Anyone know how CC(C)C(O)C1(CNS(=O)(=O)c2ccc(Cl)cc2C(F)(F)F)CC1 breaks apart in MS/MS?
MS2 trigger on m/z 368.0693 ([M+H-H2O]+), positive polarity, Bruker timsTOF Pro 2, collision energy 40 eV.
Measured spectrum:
strong (>30%): 67.0541 81.0699 109.1014 175.9838 178.9872 242.9491
medium (5-30%): 79.0539 96.0812 107.0857 110.0963 125.1198 251.9687
weak (<5%): 65.0385 69.0694 124.1133 169.0094 199.9565
Collision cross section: 168.6
